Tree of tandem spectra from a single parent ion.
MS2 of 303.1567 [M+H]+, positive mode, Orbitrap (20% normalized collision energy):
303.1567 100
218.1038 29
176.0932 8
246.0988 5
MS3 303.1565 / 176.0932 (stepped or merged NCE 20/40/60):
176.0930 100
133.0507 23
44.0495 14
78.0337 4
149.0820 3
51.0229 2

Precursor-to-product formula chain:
C14H19N6O2+, minus C6H9NO2 gives C8H10N5+
Q: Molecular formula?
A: C14H18N6O2
Q: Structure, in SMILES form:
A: Cn1ncc2c(N3CCOC(C(=O)NC4CC4)C3)ncnc21
Q: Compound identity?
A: N-cyclopropyl-4-{1-methyl-1H-pyrazolo[3,4-d]pyrimidin-4-yl}morpholine-2-carboxamide
